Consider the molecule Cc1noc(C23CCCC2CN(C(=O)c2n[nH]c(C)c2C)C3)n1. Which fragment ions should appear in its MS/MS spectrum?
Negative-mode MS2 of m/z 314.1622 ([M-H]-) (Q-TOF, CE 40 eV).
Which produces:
mz,intensity
95.062,100
96.044,9
120.055,2
122.048,3
137.070,13
138.066,10
150.067,22
150.071,5
164.083,16
190.098,4
213.069,6
230.130,22
Collision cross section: 183.3
